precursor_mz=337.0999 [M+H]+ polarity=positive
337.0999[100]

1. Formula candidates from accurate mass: C11H20N4O4S2 (+0.1 ppm), C17H10F2N6 (-2.6 ppm), C13H22Cl2N4S (-4.8 ppm); 45 CHNOPSFCl formulas within 5 ppm
2. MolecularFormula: C11H20N4O4S2
3. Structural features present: sulfonamide; imidazole
4. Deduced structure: Cc1nc(S(=O)(=O)N2CCCN(S(C)(=O)=O)CC2)cn1C
5. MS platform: Orbitrap ID-X
6. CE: NCE 20%
